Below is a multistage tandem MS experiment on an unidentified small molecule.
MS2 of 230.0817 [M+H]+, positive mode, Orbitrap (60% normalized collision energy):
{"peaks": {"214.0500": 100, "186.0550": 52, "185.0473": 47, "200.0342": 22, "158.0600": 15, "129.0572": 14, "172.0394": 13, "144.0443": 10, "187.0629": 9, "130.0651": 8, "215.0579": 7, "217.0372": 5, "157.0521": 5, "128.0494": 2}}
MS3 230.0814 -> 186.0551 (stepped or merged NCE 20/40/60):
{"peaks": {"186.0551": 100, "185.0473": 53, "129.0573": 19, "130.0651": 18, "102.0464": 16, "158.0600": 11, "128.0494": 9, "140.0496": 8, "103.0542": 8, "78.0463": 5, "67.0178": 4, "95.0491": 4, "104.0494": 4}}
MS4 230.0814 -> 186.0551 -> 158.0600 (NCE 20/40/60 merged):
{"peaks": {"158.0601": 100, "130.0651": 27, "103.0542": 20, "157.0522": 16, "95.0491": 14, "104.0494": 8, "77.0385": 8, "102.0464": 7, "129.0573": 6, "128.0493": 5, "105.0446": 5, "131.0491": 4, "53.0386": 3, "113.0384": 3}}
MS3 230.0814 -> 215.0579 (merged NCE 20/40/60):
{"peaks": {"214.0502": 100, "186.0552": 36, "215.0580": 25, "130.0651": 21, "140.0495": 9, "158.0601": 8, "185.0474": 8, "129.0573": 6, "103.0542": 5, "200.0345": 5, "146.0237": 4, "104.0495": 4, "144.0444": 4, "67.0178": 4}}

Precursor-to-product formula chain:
C13H12NO3+ -(C2H4O)-> C11H8NO2+ -(CO)-> C10H8NO+
C13H12NO3+ -(CH3)-> C12H9NO3+
{"formula": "C13H11NO3", "smiles": "O(C)c1c2cc(OC)ccc2nc2occc12", "name": "Pteleine", "main_family": "Rutaceae"}
